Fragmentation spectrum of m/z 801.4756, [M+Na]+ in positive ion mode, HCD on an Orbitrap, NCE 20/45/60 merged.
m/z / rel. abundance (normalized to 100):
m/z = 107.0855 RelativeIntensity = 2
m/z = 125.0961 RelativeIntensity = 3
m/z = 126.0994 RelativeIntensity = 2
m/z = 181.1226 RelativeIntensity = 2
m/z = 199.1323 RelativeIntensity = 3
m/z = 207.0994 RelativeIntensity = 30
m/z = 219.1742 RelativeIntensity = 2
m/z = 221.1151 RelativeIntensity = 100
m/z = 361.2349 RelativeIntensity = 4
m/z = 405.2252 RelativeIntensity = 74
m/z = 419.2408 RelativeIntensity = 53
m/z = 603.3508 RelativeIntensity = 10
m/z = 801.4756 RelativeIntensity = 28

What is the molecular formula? C43H70O12. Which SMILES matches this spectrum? CCC1CC2CCC(O2)C(C)C(=O)OC(CC)CC2CCC(O2)C(C)C(=O)OC(CC)CC2CCC(O2)C(C)C(=O)OC(C)CC2CCC(O2)C(C)C(=O)O1. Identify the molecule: Trinactin. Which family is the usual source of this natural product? Streptomycetaceae.
